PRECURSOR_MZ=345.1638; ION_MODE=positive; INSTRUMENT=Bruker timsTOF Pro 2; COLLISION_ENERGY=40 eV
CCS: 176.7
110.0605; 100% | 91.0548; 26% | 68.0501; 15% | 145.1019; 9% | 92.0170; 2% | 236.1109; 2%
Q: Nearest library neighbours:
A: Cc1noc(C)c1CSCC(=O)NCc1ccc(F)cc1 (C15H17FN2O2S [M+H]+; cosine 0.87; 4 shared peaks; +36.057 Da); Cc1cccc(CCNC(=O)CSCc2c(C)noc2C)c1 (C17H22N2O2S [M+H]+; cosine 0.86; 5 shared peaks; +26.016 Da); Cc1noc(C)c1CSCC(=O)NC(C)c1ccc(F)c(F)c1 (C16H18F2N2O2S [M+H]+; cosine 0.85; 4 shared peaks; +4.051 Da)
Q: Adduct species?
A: [M+H]+
Q: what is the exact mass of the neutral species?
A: 344.1558
Q: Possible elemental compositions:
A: C19H24N2O2S (+2.0 ppm), C17H26FO4P (+3.6 ppm), C16H28N2O2S2 (-7.8 ppm); 64 CHNOPSFCl formulas within 10 ppm
Q: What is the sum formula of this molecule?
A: C19H24N2O2S
Q: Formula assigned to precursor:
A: C19H25N2O2S+
Q: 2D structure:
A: Cc1noc(C)c1CSCC(=O)NCC1(c2ccccc2)CCC1
